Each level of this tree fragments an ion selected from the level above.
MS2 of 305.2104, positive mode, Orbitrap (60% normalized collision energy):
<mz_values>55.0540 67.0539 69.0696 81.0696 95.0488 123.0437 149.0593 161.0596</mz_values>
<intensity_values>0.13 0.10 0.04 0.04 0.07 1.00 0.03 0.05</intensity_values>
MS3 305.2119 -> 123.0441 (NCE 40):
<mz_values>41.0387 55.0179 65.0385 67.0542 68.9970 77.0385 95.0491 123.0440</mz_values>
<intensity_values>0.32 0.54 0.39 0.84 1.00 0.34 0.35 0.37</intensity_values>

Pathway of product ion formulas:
C19H29O3+ -(C12H22O)-> C7H7O2+
Q: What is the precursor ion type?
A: [M+H-H2O]+
Q: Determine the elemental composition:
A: C19H30O4
Q: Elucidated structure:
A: CC(O)CCCCCCCCCC(=O)Cc1cc(O)cc(O)c1
